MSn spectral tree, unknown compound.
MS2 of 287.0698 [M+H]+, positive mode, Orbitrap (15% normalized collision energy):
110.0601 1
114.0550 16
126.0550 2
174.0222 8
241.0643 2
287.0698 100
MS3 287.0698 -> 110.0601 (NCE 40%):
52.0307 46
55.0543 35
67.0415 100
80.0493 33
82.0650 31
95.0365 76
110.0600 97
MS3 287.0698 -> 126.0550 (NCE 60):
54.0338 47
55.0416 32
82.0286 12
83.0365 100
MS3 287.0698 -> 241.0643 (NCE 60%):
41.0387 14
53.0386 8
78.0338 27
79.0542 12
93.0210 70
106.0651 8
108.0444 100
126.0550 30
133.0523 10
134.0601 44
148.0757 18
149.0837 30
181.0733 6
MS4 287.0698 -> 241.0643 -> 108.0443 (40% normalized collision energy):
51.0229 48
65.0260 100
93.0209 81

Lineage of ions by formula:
C11H15N2O5S+ -(C5H7NO4S)-> C6H8NO+
C11H15N2O5S+ -(CH2O2)-> C10H13N2O3S+ -(C4H7NO2S)-> C6H6NO+
Neutral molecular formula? C11H14N2O5S
Connectivity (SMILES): C=CCN(CC(=O)O)S(=O)(=O)c1cncc(OC)c1
